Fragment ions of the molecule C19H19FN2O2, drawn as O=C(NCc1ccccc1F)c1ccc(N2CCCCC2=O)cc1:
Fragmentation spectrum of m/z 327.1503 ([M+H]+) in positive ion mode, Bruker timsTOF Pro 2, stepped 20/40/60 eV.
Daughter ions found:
(83.029,10) | (109.045,100) | (121.029,3)
(132.081,3) | (176.107,9) | (202.087,15)
(327.151,69)
Collision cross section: 186.0
